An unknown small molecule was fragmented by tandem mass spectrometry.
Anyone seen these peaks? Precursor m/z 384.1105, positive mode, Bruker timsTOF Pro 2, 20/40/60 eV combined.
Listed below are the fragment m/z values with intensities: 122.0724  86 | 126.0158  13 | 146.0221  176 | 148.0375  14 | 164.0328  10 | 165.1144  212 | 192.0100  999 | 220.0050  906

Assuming [M+H]+, subtracting the adduct gives 384.1105 - 1.0073 = 383.1032 Da for the neutral.
Taking C16H16F3N5OS from the 136 candidates at 10 ppm (+1.2 ppm error, RDBE 10).
Sub-formulas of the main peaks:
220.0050 C8H5F3NOS+, loss of C8H12N4
192.0100 C7H5F3NS+, loss of C9H12N4O
146.0221 C6H3F3N+, loss of C10H14N4OS
Structural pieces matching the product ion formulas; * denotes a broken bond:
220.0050 *C(=O)CSc1ccc(C(F)(F)F)cn1
192.0100 *CSc1ccc(C(F)(F)F)cn1
146.0221 *c1ccc(C(F)(F)F)cn1
Final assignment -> 1-[4-(pyrimidin-2-yl)piperazin-1-yl]-2-{[5-(trifluoromethyl)pyridin-2-yl]sulfanyl}ethan-1-one, C16H16F3N5OS, n1cccnc1N1CCN(C(=O)CSc2ccc(C(F)(F)F)cn2)CC1
